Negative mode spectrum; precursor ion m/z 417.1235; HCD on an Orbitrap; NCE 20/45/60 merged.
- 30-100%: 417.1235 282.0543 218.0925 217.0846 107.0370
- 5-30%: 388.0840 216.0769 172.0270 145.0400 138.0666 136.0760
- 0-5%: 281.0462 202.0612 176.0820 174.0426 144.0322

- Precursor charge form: [M-H]-
- Annotated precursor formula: C19H21N4O5S-
- Best-fit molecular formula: C19H22N4O5S
- Note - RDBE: 11
- Anyone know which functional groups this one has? amide; aniline nitrogen; sulfonamide; benzene ring; furan; pyrazole
- Which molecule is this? 5-{4-[(4-ETHOXYPHENYL)SULFAMOYL]-5-METHYLFURAN-2-YL}-N,N-DIMETHYL-1H-PYRAZOLE-4-CARBOXAMIDE
- Can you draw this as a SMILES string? CCOc1ccc(NS(=O)(=O)c2cc(-c3[nH]ncc3C(=O)N(C)C)oc2C)cc1
